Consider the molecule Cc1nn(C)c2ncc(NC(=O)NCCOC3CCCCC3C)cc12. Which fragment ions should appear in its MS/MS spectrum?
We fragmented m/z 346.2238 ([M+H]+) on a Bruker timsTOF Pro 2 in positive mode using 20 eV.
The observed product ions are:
strong (>30%): 189.078 [C9H9N4O+] 250.130 [C11H16N5O2+] 346.224 [C18H28N5O2+]
medium (5-30%): 158.155 [C9H20NO+] 232.119 [C11H14N5O+]
weak (<5%): 97.102 [C7H13+] 163.098 [C8H11N4+]
CCS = 187.0
